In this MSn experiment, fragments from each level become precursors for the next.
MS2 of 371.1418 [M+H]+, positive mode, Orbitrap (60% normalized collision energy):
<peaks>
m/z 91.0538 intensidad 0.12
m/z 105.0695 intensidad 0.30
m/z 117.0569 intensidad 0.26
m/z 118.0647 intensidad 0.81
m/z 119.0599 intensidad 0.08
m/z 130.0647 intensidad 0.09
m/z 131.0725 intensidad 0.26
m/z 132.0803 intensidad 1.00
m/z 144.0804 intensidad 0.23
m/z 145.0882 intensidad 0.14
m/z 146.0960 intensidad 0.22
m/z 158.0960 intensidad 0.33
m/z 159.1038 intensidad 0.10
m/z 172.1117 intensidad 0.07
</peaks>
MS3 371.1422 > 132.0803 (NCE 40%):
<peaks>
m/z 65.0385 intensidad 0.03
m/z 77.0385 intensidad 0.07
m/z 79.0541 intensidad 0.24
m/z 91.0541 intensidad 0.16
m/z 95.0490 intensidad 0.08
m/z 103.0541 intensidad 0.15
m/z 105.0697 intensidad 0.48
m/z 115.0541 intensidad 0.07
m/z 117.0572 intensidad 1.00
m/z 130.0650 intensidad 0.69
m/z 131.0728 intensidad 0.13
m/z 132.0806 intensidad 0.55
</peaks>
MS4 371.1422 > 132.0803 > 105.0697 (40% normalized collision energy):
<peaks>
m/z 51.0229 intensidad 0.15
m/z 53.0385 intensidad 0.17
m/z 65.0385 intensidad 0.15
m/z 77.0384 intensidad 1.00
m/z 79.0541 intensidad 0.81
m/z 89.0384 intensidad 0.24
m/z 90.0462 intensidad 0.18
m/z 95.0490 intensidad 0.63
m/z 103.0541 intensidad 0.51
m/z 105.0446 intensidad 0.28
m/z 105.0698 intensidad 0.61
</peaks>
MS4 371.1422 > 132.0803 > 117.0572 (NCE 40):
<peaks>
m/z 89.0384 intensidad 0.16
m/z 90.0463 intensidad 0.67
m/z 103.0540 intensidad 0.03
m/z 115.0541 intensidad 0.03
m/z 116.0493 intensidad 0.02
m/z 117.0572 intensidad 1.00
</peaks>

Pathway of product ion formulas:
C20H23N2O3S+ -(C11H13NO3S)-> C9H10N+ -(CHN)-> C8H9+
C20H23N2O3S+ -(C11H13NO3S)-> C9H10N+ -(CH3)-> C8H7N+
1. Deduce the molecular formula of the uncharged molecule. C20H22N2O3S
2. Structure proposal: c1ccc(N2C(=O)N(c3ccc(C)cc3)C3CS(=O)(=O)CC32)c(C)c1C
